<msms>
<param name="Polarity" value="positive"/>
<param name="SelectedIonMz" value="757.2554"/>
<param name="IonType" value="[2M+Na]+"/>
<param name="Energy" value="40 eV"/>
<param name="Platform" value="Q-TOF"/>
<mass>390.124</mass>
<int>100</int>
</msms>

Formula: C20H18FN3O3
